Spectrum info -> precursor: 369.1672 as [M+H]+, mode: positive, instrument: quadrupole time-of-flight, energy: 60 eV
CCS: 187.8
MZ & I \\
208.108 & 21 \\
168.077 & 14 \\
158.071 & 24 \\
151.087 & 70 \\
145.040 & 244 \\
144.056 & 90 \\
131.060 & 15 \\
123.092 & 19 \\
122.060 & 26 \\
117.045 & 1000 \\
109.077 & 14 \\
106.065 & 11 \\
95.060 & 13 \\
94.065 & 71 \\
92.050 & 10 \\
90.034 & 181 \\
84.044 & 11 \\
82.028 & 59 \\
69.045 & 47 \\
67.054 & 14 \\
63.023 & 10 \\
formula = C18H20N6O3
smiles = C1C(NC(=O)c2cc3cccn3cn2)CCN1c1cc(=O)n(C)c(=O)n1C
